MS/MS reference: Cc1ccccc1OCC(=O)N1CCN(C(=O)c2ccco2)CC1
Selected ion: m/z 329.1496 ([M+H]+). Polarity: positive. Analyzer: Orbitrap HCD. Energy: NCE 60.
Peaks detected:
[95.0125, 100] [91.0539, 42] [121.0646, 21] [68.0492, 20] [138.0548, 19] [93.0696, 10]
[109.0646, 10] [69.0570, 9] [164.0705, 9] [119.0601, 8] [112.0391, 5] [84.0679, 5]
[56.0492, 4] [146.0961, 3] [131.0727, 3] [109.0519, 3] [83.0601, 2] [80.0492, 2]
[98.0837, 2] [156.0768, 2]
